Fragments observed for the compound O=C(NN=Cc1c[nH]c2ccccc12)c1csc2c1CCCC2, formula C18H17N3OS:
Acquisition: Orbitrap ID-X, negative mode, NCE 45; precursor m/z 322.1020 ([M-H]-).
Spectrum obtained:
mz	RelativeIntensity	assignment
41.998	20	CNO-
116.050	8	C8H6N-
141.045	100	C9H5N2-
143.061	29	C9H7N2-
180.048	2	C9H10NOS-
322.102	6	C18H16N3OS-
